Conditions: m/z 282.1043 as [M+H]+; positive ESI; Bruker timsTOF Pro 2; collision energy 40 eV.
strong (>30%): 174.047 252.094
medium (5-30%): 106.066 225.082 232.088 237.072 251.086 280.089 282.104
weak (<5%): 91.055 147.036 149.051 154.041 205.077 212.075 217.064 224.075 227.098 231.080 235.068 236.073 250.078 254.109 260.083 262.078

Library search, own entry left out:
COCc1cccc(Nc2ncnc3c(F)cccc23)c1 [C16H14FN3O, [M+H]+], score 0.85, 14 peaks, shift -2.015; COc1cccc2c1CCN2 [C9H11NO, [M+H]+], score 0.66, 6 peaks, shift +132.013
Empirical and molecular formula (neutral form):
C16H12FN3O
Assigned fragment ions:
252.094 C15H11FN3+; 251.086 C15H10FN3+; 250.078 C15H9FN3+; 106.066 C7H8N+
Losses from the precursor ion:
CH2O (formaldehyde) to 252.094
Anyone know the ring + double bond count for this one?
12
Predicted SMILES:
c1(Nc2ncnc3c(F)cccc23)ccc2c(c1)COC2
Annotated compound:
N-(1,3-dihydro-2-benzofuran-5-yl)-8-fluoroquinazolin-4-amine
